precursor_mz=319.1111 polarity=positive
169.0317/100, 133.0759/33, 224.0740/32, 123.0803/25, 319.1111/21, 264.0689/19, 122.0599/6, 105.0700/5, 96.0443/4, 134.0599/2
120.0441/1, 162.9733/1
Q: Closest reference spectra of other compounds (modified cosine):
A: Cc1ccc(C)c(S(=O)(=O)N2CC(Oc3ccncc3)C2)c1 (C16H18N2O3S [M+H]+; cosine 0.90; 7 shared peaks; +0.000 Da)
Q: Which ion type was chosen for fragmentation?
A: [M+H]+
Q: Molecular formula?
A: C16H18N2O3S
Q: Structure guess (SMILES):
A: Cc1ccc(S(=O)(=O)N2CC(Oc3cccnc3)C2)cc1C
Q: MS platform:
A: Orbitrap ID-X
Q: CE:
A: NCE 30%
